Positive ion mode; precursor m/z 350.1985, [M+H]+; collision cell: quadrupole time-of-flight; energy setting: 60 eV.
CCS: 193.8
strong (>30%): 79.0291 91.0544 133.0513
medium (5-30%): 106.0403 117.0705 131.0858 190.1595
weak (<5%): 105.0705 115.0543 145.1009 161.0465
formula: C20H23N5O
smiles: O=C(Cc1nc2ncccn2n1)N1CCC(CCc2ccccc2)CC1
